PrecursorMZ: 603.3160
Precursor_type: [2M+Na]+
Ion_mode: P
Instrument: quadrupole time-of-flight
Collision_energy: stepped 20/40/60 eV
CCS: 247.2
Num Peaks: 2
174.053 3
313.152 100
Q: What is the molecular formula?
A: C16H22N2O3
Q: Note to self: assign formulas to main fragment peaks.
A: 313.152 C16H22N2NaO3+
Q: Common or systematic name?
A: 1-{[(4-ethylpyridin-2-yl)formamido]methyl}cyclohexane-1-carboxylic acid
Q: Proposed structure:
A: CCc1ccnc(C(=O)NCC2(C(=O)O)CCCCC2)c1
